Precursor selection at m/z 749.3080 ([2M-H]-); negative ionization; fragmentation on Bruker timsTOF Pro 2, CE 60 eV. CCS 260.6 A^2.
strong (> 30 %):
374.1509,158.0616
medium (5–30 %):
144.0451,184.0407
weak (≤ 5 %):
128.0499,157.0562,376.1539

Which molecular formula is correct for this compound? C22H21N3O3. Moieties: amide; lactam; benzene ring; pyridine. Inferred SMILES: O=C(Cn1ccc(=O)c2ccccc21)Nc1cccc(CN2CCCC2=O)c1.
